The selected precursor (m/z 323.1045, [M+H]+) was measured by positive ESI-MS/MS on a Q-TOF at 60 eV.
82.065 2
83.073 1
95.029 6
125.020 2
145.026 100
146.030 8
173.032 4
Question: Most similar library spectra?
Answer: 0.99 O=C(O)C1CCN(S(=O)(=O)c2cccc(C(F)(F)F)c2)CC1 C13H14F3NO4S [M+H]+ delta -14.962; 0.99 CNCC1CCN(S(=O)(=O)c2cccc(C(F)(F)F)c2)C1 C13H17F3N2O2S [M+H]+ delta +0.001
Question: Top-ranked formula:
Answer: C13H17F3N2O2S
Question: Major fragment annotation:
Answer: 145.026 C7H4F3+
Question: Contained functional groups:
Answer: secondary amine; sulfonamide; benzene ring; piperidine; trifluoromethyl
Question: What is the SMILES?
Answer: CNC1CCCN(S(=O)(=O)c2cccc(C(F)(F)F)c2)C1
Question: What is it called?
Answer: N-methyl-1-[3-(trifluoromethyl)benzenesulfonyl]piperidin-3-amine
